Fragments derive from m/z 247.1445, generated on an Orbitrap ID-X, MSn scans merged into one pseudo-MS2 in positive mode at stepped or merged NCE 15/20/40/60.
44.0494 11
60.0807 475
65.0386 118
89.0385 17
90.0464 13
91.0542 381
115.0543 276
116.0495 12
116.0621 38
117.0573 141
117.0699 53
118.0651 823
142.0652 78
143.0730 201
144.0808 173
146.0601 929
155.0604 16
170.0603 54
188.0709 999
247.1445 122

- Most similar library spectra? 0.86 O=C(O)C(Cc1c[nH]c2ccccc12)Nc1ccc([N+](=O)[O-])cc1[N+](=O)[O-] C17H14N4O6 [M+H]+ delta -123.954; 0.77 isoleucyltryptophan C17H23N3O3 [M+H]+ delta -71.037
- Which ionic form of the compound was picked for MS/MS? [M]+
- Identify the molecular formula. C14H19N2O2+
- Annotation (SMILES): C[N+](C)(C)C(Cc1c[nH]c2ccccc12)C(=O)O
- Identity: Hypaphorine
- Most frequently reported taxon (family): Fabaceae
